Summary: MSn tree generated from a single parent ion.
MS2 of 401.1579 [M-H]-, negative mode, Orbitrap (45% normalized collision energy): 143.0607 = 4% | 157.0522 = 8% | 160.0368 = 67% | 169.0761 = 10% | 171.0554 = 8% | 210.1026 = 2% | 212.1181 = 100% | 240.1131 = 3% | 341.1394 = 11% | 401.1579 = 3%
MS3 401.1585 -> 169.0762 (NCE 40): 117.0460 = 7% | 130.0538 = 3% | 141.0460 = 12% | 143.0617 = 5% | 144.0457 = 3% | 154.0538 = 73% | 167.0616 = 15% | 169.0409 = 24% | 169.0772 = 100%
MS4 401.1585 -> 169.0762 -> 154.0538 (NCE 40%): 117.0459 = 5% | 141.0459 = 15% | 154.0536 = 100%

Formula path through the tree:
C21H20F3N4O- -(C10H11F3N2O)-> C11H9N2- -(CH3)-> C10H6N2-
MolecularFormula: C21H21F3N4O. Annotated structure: c1cccc(C(F)(F)F)c1NC(=O)CN1CCC(c2nc3ccccc3[nH]2)CC1.
